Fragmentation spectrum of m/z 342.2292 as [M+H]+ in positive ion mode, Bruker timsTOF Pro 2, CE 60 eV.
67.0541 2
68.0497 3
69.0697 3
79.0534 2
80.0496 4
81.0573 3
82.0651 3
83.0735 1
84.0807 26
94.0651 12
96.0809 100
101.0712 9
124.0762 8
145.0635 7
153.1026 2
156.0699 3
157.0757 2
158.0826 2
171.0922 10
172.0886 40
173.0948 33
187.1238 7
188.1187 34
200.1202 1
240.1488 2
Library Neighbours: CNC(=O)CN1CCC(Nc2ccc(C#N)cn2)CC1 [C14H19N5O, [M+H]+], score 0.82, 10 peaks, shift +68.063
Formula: C19H27N5O
Groups: amide, tertiary amine, benzene ring, piperidine, pyrimidine
Smiles: CNC(=O)CN1CCC(Nc2ncnc3ccc(C(C)C)cc23)CC1
